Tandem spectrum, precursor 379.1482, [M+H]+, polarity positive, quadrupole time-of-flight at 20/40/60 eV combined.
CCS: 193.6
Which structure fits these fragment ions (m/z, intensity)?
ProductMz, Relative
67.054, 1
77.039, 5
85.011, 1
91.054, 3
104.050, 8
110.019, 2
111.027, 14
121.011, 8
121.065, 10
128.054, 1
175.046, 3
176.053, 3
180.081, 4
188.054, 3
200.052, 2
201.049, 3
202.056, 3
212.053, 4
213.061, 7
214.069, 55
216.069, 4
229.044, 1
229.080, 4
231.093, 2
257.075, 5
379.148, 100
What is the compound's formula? C22H22N2O2S. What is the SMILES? COc1cccc(CC(=O)NC2CCCc3nc(-c4ccccc4)sc32)c1.
